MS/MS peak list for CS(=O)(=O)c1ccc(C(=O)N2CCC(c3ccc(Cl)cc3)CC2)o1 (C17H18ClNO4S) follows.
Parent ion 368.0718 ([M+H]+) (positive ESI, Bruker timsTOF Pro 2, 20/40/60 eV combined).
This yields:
[
• (368.0725;999)
• (172.9910;843)
• (111.0081;422)
• (82.0051;113)
• (125.0157;90)
• (129.0700;74)
• (256.0648;66)
• (144.0936;64)
• (151.0315;48)
• (115.0544;38)
• (116.0622;38)
• (128.0623;37)
• (143.0857;35)
• (202.0174;31)
]
Ion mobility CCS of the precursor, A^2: 193.4
